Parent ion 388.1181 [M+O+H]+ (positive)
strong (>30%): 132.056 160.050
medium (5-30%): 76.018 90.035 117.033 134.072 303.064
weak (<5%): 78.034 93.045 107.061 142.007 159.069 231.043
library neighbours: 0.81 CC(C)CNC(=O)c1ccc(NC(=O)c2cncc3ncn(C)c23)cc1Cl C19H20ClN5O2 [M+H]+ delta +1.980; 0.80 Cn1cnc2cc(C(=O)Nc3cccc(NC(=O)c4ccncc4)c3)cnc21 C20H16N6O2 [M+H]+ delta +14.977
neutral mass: 371.1149
candidate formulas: C13H21ClF3N5S (+0.2 ppm), C9H20F3N3O9 (+2.0 ppm), C18H18ClN5O2 (+2.7 ppm), C10H22ClN7O4S (+4.5 ppm), C13H19Cl2N9 (+5.0 ppm); 105 CHNOPSFCl formulas within 10 ppm
formula: C18H18ClN5O2
fragments: 160.050 C8H6N3O+; 134.072 C7H8N3+; 132.056 C7H6N3+
groups: amide; benzene ring; pyridine; imidazole; aryl chloride
smiles: CCCNC(=O)c1ccc(NC(=O)c2cncc3ncn(C)c23)cc1Cl
instrument: Bruker timsTOF Pro 2
collision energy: 60 eV
ccs: 201.9
